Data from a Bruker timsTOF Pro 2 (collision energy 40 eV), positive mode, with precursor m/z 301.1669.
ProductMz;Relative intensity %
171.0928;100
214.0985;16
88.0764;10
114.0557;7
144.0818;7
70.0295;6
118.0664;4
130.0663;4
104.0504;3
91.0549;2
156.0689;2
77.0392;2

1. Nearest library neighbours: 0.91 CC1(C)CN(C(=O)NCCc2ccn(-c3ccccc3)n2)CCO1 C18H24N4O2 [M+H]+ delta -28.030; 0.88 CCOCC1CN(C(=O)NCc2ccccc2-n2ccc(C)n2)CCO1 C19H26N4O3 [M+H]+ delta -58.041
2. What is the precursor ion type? [M+H]+
3. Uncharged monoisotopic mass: 300.1586
4. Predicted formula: C16H20N4O2
5. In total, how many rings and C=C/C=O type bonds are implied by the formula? 9
6. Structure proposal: O=C(NCCc1ccn(-c2ccccc2)n1)N1CCOCC1
